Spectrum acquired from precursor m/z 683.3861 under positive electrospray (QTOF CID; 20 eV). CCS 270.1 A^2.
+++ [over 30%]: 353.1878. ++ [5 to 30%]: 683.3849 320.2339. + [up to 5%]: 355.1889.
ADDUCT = [2M+Na]+
FORMULA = C16H30N2O3S
